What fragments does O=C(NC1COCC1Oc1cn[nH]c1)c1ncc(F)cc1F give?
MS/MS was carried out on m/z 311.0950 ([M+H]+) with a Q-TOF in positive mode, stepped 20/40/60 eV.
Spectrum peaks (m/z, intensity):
Ion m/z: 107.061, 114.015, 135.056, 142.010, 153.066, 159.037, 293.085, 311.096
height: 25, 100, 47, 59, 26, 27, 13, 38
assignment: C6H7N2+, C5H2F2N+, C7H7N2O+, C6H2F2NO+, C7H9N2O2+, C6H5F2N2O+, C13H11F2N4O2+, C13H13F2N4O3+
Collision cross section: 165.1
